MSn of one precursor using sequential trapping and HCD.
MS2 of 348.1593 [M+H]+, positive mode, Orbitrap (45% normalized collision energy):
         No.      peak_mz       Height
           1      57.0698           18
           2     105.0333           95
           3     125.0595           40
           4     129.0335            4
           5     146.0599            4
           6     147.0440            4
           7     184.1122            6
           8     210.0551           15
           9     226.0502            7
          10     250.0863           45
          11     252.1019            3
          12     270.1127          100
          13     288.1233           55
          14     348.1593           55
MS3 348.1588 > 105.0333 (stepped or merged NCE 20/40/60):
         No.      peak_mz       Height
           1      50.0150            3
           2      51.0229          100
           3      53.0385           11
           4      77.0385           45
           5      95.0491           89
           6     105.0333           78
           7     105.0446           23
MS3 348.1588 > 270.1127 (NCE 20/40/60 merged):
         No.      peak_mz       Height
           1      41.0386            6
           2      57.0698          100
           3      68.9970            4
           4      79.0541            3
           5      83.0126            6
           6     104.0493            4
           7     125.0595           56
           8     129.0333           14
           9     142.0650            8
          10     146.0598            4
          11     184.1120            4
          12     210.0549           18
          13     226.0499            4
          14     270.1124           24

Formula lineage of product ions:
C22H22NO3+ -(C15H17NO2)-> C7H5O+
C22H22NO3+ -(C6H6)-> C16H16NO3+
Question: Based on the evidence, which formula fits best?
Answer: C22H21NO3
Question: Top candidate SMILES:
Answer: CCCCc1c(O)[nH]c(-c2ccccc2)c(C(=O)c2ccccc2)c1=O
